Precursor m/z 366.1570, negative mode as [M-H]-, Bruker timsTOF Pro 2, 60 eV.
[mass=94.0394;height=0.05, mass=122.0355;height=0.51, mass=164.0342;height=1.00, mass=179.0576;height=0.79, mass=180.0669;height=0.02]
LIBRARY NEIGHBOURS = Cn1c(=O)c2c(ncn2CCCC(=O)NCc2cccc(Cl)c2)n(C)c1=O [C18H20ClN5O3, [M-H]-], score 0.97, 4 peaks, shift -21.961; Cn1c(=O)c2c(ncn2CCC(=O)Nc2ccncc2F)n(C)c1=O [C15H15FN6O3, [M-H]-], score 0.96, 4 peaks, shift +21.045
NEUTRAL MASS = 367.1644
FORMULA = C19H21N5O3
NAME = N-(2,3-dihydro-1H-inden-1-yl)-3-(1,3-dimethyl-2,6-dioxo-2,3,6,7-tetrahydro-1H-purin-7-yl)propanamide
SMILES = Cn1c(=O)n(C)c(=O)c2c1ncn2CCC(=O)NC1CCc2ccccc21
